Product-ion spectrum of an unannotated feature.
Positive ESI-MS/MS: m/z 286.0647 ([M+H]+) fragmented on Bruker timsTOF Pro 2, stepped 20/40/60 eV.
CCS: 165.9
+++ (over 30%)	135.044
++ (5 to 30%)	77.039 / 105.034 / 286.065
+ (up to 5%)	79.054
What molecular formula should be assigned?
C14H11N3O2S
What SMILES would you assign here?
c1nc(NCc2ccc3c(c2)OCO3)c2sccc2n1
